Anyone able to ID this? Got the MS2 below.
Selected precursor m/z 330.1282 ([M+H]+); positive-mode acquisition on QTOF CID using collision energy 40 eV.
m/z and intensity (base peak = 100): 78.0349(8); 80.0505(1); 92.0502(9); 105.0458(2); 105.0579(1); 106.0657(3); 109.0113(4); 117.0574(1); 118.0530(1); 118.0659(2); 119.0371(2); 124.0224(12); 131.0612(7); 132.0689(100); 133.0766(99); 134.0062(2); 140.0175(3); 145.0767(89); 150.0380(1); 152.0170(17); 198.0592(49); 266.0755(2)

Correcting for [M+H]+, the parent compound comes out at 330.1282 - 1.0073 = 329.1209 Da.
Accurate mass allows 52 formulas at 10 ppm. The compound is C17H19N3O2S (+3.4 ppm, 10 rings plus double bonds).
Fragment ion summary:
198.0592 C9H12NO2S+, loss of C8H8N2
152.0170 C7H6NOS+, loss of C10H14N2O
145.0767 C9H9N2+, loss of C8H11NO2S
133.0766 C8H9N2+, loss of C9H11NO2S
132.0689 C8H8N2+, loss of C9H12NO2S
131.0612 C8H7N2+, loss of C9H13NO2S
124.0224 C6H6NS+, loss of C11H14N2O2
109.0113 C6H5S+, loss of C11H15N3O2
92.0502 C6H6N+, loss of C11H14N2O2S
Fragments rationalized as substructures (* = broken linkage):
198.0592 *CNc1ccccc1S(=O)(=O)CC
145.0767 *CCc1cn2ccccc2n1
133.0766 *Cc1cn2ccccc2n1
132.0689 *Cc1cn2ccccc2n1
Candidate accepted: CCS(=O)(=O)c1ccccc1NCCc1cn2ccccc2n1, C17H19N3O2S.
